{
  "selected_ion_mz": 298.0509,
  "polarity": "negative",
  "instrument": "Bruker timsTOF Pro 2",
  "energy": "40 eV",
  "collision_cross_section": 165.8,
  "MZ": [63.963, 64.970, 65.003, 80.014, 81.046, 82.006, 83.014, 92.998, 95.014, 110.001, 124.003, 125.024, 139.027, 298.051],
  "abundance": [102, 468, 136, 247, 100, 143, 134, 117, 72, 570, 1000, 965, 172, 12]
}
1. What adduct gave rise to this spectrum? [M-H]-
2. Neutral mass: 299.0576
3. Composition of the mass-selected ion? C11H12N3O5S-
4. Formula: C11H13N3O5S
5. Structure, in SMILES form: COC(=O)c1ccc(S(=O)(=O)NCc2ccnn2C)o1
